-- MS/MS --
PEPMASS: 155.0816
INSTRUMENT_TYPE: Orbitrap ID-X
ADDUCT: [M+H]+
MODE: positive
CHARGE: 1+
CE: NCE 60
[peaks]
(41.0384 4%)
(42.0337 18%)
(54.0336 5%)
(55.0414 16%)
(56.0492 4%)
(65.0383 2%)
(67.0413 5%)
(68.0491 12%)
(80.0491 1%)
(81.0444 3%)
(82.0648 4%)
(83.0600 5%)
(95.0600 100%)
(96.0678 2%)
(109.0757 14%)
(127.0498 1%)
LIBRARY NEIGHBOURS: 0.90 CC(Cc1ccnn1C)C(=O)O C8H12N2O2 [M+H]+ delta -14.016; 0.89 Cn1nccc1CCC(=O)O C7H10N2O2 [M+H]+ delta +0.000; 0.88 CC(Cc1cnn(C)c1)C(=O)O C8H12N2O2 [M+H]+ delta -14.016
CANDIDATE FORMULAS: C7H10N2O2 (+0.6 ppm)
FORMULA: C7H10N2O2
RDBE: 4
SMILES: Cn1ccc(CCC(=O)O)n1
